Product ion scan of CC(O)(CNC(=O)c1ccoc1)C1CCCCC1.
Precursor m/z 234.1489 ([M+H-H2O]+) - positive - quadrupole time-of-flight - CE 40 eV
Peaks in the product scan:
95.0134,100 C5H3O2+
81.0707,21 C6H9+
79.0550,6 C6H7+
112.0398,3 C5H6NO2+
CCS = 155.1
